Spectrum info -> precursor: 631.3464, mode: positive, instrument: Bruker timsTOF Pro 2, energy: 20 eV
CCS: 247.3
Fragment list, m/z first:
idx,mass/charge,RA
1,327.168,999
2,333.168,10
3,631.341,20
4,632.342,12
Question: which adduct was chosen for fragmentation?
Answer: [2M+Na]+
Question: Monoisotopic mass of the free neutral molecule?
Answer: 304.1787
Question: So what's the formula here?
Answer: C17H24N2O3
